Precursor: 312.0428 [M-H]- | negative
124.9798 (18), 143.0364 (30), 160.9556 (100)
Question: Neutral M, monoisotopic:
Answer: 313.0506
Question: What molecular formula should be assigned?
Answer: C17H12ClNO3
Question: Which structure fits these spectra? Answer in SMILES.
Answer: O=C(OCc1ccc(Cl)cc1)c1cc(=O)[nH]c2ccccc12
Question: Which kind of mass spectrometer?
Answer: Orbitrap ID-X
Question: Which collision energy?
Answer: NCE 60%
